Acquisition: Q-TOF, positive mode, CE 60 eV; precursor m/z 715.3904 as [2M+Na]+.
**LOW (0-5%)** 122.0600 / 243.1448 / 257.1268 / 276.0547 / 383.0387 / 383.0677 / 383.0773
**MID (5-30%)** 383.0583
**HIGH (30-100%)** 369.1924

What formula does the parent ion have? C36H52N8NaO6+. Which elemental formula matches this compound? C18H26N4O3. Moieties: amide; pyrazole. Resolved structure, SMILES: Cc1cc(C(=O)NC2COCC2Oc2cnn(C)c2)c(C)n1C(C)C.
